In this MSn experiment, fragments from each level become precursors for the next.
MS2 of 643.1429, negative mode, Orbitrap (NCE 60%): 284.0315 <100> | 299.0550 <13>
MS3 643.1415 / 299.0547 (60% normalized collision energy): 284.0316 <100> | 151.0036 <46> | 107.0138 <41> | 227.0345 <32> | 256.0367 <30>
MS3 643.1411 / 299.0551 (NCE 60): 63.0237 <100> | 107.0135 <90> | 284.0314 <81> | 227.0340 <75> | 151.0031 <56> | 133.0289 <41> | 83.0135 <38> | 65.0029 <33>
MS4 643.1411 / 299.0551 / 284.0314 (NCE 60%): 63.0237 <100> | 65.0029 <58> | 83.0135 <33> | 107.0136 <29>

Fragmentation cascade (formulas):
C28H32ClO15-, minus C12H21ClO9 gives C16H11O6-, minus CH3 gives C15H8O6-
Q: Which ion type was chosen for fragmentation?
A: [M+Cl]-
Q: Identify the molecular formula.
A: C28H32O15
Q: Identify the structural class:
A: Phenylpropanoids and polyketides > Flavonoids > Flavonoid glycosides
Q: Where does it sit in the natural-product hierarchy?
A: Shikimates and Phenylpropanoids / Flavonoids / Flavones
Q: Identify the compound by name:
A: diosmin
Q: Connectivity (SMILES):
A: COc1ccc(-c2cc(=O)c3c(O)cc(OC4OC(COC5OC(C)C(O)C(O)C5O)C(O)C(O)C4O)cc3o2)cc1O
